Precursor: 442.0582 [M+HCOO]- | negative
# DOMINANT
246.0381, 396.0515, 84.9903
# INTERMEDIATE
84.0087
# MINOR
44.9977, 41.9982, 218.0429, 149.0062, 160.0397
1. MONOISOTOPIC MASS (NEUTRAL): 397.0596
2. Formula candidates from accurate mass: C18H14F3NO4S (+1.1 ppm), C10H10F3N7O7 (+1.6 ppm), C16H16F5NOS2 (+1.6 ppm), C12H18F2N5O2PS2 (-1.9 ppm); 96 CHNOPSFCl formulas within 5 ppm
3. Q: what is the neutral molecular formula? C18H14F3NO4S
4. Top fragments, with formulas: 396.0515 C18H13F3NO4S-, 246.0381 C16H8NS-, 84.9903 CF3O-
5. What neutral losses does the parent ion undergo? CH2O2 (formic acid from the adduct) to 396.0515
6. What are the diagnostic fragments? 41.9982 = cyanate
7. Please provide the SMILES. O=C(NCC(O)c1ccc(-c2cccs2)o1)c1ccc(OC(F)(F)F)cc1
8. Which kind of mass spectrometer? Orbitrap ID-X, MSn scans merged into one pseudo-MS2
9. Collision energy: NCE 15/20/40/60 merged
